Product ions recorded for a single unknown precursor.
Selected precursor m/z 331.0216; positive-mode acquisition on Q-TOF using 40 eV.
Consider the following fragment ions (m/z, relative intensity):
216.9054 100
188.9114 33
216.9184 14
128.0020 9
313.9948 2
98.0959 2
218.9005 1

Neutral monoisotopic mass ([M+H]+): 331.0216 - 1.0073 = 330.0143 Da
Elemental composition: C13H16BrClN2O, +2.6 ppm, RDBE 6.
Assigned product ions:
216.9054 C7H3BrClO+, loss of C6H14N2
188.9114 C6H3BrCl+, loss of C7H14N2O
Substructure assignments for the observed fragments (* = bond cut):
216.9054 *C(=O)c1cc(Cl)ccc1Br
188.9114 *c1cc(Cl)ccc1Br
Taken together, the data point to NCC1CCN(C(=O)c2cc(Cl)ccc2Br)CC1 (C13H16BrClN2O).
